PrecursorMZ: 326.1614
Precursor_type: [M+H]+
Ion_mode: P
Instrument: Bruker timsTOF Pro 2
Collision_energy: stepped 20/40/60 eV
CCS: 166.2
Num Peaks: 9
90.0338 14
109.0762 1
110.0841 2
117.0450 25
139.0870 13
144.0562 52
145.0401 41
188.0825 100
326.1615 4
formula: C17H19N5O2
smiles: c1(C)n[nH]c(C)c1C1COCCN1C(=O)c1cccc2cn[nH]c12
